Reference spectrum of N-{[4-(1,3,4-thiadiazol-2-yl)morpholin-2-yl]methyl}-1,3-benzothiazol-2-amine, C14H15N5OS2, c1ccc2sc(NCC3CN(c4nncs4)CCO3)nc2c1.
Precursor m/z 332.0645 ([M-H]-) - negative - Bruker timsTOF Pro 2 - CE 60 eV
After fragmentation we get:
Small peaks (0-5%): [120.999	117.045	85.041]
Mid-size peaks (5-30%): [174.014	134.006 [C7H4NS-]	122.007	83.026]
Big peaks (30-100%): [149.018 [C7H5N2S-]	148.010 [C7H4N2S-]]
